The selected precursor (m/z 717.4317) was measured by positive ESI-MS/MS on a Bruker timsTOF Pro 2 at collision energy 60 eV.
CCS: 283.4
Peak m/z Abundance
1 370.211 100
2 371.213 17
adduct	[2M+Na]+
formula	C19H29N3O3
precursor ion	C38H58N6NaO6+
